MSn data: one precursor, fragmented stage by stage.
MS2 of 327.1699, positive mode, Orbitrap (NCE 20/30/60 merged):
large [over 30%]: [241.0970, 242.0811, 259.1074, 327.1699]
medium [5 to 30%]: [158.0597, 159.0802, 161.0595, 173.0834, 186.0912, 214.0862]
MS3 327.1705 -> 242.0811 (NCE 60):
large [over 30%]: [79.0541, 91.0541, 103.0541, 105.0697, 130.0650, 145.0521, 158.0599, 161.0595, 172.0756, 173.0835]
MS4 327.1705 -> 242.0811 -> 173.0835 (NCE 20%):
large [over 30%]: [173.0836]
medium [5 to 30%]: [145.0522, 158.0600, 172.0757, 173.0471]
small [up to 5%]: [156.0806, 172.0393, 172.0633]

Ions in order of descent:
C19H23N2O3+ -(C5H11N)-> C14H12NO3+ -(C3HO2)-> C11H11NO+
{"adduct": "[M+H]+", "formula": "C19H22N2O3", "smiles": "CC1Cc2cc(-c3cc(CC(=O)NC4CCCC4)no3)ccc2O1"}
